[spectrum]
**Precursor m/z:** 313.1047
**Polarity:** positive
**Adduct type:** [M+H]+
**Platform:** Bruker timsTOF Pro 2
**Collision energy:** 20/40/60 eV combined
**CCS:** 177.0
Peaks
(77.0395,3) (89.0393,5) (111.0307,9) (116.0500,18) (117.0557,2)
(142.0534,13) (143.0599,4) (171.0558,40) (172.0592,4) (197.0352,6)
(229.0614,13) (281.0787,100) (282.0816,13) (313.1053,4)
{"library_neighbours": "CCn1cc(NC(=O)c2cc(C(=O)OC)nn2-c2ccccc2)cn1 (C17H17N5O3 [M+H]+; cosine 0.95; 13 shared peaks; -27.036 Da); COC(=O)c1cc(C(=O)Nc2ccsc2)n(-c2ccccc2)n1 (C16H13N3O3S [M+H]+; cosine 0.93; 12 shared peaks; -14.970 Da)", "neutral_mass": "312.0971", "formula": "C14H12N6O3", "precursor_ion": "C14H13N6O3+", "groups": "ester, amide, methoxy, benzene ring, pyrazole", "smiles": "COC(=O)c1cc(C(=O)Nc2nnc[nH]2)n(-c2ccccc2)n1"}
